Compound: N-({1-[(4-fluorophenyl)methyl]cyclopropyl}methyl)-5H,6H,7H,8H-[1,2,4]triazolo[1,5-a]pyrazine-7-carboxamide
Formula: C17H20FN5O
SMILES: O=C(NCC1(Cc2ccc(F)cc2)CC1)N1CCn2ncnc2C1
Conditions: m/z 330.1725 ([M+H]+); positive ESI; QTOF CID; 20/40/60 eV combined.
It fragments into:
strong (>30%): 109.0453 [C7H6F+] 151.0620 [C6H7N4O+] 163.0923 [C11H12F+] 168.0888 [C6H10N5O+] 180.0884 [C7H10N5O+] 330.1729 [C17H21FN5O+]
medium (5-30%): 123.0634 135.0610 [C9H8F+]
